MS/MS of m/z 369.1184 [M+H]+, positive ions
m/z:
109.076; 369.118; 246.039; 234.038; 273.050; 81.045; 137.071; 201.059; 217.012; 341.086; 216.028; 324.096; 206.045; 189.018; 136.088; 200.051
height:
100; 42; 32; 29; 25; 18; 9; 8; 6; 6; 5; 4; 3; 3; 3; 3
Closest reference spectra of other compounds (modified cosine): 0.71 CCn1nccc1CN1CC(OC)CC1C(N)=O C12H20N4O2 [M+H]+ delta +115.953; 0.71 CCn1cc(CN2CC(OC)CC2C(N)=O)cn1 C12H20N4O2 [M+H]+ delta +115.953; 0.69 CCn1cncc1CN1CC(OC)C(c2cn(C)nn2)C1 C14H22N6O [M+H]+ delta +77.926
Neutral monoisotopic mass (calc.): 368.1107
Candidate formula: C19H17FN4OS
Label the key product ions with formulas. 273.050 C14H10FN2OS+; 109.076 C6H9N2+; 81.045 C4H5N2+
Calc. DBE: 13
Which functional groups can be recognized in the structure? benzene ring; thiophene; pyrazole; pyrimidine; aryl fluoride
Title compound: 2-[(1-ethyl-1H-pyrazol-3-yl)methyl]-5-(4-fluorophenyl)-6-methyl-3H,4H-thieno[2,3-d]pyrimidin-4-one
Any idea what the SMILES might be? CCn1ccc(Cc2nc3sc(C)c(-c4ccc(F)cc4)c3c(=O)[nH]2)n1
MS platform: Bruker timsTOF Pro 2
Which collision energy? 40 eV
CCS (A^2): 185.4
